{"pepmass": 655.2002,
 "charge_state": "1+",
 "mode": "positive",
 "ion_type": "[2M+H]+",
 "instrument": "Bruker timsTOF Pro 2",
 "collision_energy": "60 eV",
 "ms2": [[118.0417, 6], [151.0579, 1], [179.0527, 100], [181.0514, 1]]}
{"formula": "C15H21NO3S2", "name": "4-{4-[(ethylsulfanyl)methyl]benzoyl}-1lambda6,4-thiazepane-1,1-dione", "smiles": "CCSCc1ccc(C(=O)N2CCCS(=O)(=O)CC2)cc1"}
